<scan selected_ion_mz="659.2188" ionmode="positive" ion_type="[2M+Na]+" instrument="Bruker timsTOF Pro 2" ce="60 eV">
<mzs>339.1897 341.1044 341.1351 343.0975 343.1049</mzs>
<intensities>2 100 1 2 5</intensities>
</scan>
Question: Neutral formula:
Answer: C15H18N4O2S
Question: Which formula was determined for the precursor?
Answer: C30H36N8NaO4S2+
Question: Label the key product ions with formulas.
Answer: 341.1044 C15H18N4NaO2S+
